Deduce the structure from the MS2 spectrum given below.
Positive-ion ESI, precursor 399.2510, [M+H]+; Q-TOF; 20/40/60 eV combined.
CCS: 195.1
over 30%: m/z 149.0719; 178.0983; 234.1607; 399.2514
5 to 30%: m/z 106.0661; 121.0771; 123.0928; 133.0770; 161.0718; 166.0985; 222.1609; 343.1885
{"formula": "C21H30N6O2", "groups": "lactam; urea; pyridine; pyrazole", "smiles": "CC(NC(=O)NCC1CC(=O)N(C(C)(C)C)C1c1cnn(C)c1)c1cccnc1"}
